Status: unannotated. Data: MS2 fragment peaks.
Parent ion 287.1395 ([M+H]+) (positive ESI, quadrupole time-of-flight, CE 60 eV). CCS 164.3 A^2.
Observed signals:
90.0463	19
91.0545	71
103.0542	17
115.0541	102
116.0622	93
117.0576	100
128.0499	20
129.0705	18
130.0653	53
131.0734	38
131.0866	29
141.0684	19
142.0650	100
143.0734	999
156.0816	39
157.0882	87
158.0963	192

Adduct [M+H]+ -> M = 287.1395 - 1.0073 = 286.1322 Da
Formula: C16H18N2O3, +1.7 ppm, RDBE 9 (one of 31 candidates at 10 ppm).
My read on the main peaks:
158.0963 C11H12N+, loss of C5H7NO3
143.0734 C10H9N+, loss of C6H10NO3
142.0650 C10H8N+, loss of C6H11NO3
117.0576 C8H7N+, loss of C8H12NO3
115.0541 C9H7+, loss of C7H12N2O3
Candidate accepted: Cc1cccc2[nH]cc(CCNC(=O)C3CC3C(=O)O)c12, C16H18N2O3.
